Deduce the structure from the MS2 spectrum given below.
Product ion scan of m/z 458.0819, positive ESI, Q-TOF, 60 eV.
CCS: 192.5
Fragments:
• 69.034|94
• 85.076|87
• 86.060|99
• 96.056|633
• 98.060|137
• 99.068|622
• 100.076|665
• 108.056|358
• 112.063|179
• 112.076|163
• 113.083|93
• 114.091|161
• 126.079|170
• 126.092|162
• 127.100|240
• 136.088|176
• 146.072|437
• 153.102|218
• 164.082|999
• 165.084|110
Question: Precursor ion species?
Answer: [M+H]+
Question: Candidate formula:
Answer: C18H21Cl2N5O3S
Question: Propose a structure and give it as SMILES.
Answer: O=C(CCCNc1ncccn1)N1CCN(S(=O)(=O)c2c(Cl)cccc2Cl)CC1
Question: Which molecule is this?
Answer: 1-[4-(2,6-dichlorobenzenesulfonyl)piperazin-1-yl]-4-[(pyrimidin-2-yl)amino]butan-1-one
